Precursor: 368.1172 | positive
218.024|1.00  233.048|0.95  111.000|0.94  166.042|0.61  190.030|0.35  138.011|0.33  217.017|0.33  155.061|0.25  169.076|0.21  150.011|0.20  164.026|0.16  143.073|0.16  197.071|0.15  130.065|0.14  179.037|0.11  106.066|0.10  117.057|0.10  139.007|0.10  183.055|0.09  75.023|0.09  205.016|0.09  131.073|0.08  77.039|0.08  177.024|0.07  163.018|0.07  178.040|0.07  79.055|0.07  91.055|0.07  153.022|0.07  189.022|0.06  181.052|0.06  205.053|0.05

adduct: [M+H]+
neutral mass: 367.1088
formula: C20H18ClN3O2
fragments: 233.048 C12H10ClN2O+, 217.017 C11H6ClN2O+, 111.000 C6H4Cl+
smiles: CCc1c(C(=O)Nc2ccc3c(c2)COC3)cnn1-c1cccc(Cl)c1
instrument: Bruker timsTOF Pro 2
collision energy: 60 eV
ccs: 196.5
